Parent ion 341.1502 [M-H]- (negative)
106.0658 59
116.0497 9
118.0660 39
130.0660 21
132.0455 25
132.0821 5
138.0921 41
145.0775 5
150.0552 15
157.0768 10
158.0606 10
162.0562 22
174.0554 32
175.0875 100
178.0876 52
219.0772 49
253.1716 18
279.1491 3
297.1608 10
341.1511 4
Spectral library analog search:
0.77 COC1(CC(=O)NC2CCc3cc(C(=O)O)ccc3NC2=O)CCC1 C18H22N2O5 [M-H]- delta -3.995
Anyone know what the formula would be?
C19H22N2O4
Label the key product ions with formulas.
219.0772 C11H11N2O3-, 178.0876 C10H12NO2-, 175.0875 C10H11N2O-, 138.0921 C8H12NO-, 106.0658 C7H8N-
Assigned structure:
O=C(O)c1ccc2c(c1)CCC(NC(=O)C1CCCC13CC3)C(=O)N2
Instrument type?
Bruker timsTOF Pro 2
Collision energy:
40 eV
CCS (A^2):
188.6
